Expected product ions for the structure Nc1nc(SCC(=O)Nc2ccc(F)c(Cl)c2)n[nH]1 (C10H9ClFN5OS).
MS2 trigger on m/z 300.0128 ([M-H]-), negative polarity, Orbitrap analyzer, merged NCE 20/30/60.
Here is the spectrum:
Peak: 57.9750, Intensity: 0.25 = CNS- | Peak: 113.9997, Intensity: 0.32 | Peak: 115.0076, Intensity: 0.29 | Peak: 127.0074, Intensity: 0.24 | Peak: 144.0014, Intensity: 0.18 | Peak: 155.0026, Intensity: 1.00 = C4H3N4OS- | Peak: 226.0291, Intensity: 0.53 | Peak: 300.0116, Intensity: 0.16 = C10H8ClFN5OS-
